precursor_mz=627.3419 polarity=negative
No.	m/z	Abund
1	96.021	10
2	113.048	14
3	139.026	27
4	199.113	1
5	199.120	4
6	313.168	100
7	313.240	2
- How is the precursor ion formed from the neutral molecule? [2M-H]-
- Calculate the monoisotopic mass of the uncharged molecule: 314.1743
- Deduce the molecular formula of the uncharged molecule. C17H22N4O2
- Anyone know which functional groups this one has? amide, benzene ring
- Resolved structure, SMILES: Cc1ccccc1C1(C(=O)NCc2n[nH]c(=O)[nH]2)CCCCC1
- Instrument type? Bruker timsTOF Pro 2
- CE: 60 eV
- Collision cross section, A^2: 240.5
